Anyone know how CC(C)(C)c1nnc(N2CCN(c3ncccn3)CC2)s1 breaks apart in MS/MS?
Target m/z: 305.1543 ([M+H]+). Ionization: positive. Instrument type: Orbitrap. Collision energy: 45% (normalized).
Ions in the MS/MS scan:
strong [> 30 %]:
122.071 [C6H8N3+] 148.087 [C8H10N3+] 184.090 [C8H14N3S+]
medium [5–30 %]:
305.155 [C14H21N6S+]
weak [≤ 5 %]:
128.028 [C4H6N3S+] 135.092 [C8H11N2+] 141.048 [C6H9N2S+] 169.067 [C7H11N3S+] 171.055 207.070 [C9H11N4S+] 210.106 [C10H16N3S+] 262.112 [C12H16N5S+]
